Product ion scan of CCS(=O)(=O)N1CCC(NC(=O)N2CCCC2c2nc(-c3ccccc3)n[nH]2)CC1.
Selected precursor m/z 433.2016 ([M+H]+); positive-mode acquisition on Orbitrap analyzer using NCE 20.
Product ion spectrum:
strong (>30%): 215.1291 [C12H15N4+]
medium (5-30%): 70.0649 [C4H8N+] 146.0712 [C8H8N3+]
weak (<5%): 241.1083 [C13H13N4O+] 433.2016 [C20H29N6O3S+]
